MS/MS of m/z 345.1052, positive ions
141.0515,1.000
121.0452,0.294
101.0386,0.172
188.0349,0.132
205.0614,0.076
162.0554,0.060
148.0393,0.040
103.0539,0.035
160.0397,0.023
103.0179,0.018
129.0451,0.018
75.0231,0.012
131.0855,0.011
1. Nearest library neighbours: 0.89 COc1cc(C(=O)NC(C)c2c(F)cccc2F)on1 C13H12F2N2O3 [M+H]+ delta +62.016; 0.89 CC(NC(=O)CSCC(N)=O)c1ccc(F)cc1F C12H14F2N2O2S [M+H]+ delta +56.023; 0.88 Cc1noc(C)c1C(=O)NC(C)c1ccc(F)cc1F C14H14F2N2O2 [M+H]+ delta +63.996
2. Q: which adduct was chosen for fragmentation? [M+H]+
3. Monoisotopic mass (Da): 344.0972
4. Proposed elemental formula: C18H14F2N2O3
5. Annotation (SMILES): CC(NC(=O)c1ccc2c(c1)C(=O)N(C)C2=O)c1ccc(F)cc1F
6. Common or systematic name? N-[1-(2,4-difluorophenyl)ethyl]-2-methyl-1,3-dioxo-2,3-dihydro-1H-isoindole-5-carboxamide
7. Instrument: Bruker timsTOF Pro 2
8. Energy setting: 40 eV
9. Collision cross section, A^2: 183.5
